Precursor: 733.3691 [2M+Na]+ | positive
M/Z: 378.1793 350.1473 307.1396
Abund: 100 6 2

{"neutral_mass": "355.1896", "formula": "C20H25N3O3", "precursor_ion": "C40H50N6NaO6+", "smiles": "CCc1nnc(C23CCC2CCN3C(=O)CCc2cccc(OC)c2)o1", "instrument": "Bruker timsTOF Pro 2", "collision_energy": "60 eV", "ccs": "264.0"}
